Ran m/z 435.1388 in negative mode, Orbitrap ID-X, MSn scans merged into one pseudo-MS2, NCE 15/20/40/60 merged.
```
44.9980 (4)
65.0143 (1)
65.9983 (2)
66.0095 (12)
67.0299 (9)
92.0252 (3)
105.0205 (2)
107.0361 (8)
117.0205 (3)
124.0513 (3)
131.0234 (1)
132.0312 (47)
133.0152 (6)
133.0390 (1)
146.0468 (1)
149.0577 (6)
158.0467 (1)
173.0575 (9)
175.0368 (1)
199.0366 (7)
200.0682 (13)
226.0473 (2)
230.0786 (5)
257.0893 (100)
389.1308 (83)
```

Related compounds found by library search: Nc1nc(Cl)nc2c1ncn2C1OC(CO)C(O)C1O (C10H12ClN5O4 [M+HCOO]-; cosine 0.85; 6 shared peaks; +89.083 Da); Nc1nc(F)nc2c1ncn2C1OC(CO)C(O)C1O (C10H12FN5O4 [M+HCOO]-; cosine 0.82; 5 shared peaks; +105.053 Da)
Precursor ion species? [M+HCOO]-
What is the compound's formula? C15H18N8O5
Label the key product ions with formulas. 389.1308 C15H17N8O5-, 132.0312 C5H2N5-, 124.0513 C5H6N3O-, 67.0299 C3H3N2-
Name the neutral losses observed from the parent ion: CH2O2 (formic acid from the adduct) to 389.1308
Count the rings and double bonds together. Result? 11
Suggested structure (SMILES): CNC(=O)c1cnn(-c2nc(N)c3ncn(C4OC(CO)C(O)C4O)c3n2)c1
So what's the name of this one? Regadenoson
